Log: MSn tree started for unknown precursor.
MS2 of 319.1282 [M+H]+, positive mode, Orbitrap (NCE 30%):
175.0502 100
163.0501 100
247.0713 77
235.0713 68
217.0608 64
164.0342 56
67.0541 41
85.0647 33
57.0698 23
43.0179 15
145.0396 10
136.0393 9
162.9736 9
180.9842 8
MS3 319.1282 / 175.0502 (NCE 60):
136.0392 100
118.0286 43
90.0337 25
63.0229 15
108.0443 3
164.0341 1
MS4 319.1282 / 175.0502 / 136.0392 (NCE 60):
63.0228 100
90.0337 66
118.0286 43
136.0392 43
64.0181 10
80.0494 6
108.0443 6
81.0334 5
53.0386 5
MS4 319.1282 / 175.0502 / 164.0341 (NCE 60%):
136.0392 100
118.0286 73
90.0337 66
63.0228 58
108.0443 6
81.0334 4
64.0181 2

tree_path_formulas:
C16H19N2O5+, minus C7H12O3 gives C9H7N2O2+, minus C2HN gives C7H6NO2+
1. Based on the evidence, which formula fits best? C16H18N2O5
2. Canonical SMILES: O=C(O)CCN(C(=O)c1nccc2occc12)C1CCOCC1
